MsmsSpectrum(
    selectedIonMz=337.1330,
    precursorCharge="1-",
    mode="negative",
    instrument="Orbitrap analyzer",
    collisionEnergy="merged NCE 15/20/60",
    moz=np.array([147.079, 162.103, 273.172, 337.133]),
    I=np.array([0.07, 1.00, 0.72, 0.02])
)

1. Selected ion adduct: [M-H]-
2. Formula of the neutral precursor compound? C15H22N4O3S
3. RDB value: 7
4. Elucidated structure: Cc1cc2c(cc1NC(=O)NC1CCCC1)N(C)S(=O)(=O)N2C
